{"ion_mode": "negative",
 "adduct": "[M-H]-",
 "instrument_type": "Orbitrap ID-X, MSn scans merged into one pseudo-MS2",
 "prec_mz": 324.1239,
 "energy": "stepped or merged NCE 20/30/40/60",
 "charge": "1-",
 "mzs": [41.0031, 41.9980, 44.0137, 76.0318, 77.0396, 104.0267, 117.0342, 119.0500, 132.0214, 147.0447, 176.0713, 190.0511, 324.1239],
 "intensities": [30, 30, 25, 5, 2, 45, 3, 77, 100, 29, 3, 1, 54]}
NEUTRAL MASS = 325.1314
PRECURSOR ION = C19H18NO4-
FRAGMENTS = 132.0214 C8H4O2-; 119.0500 C8H7O-; 104.0267 C7H4O-
DIAGNOSTIC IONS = 41.9980 = cyanate
FORMULA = C19H19NO4
RDBE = 11
GROUPS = amide; alcohol; methoxy; benzene ring; furan
SMILES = COc1cccc2cc(C(=O)NCCC(O)c3ccccc3)oc12
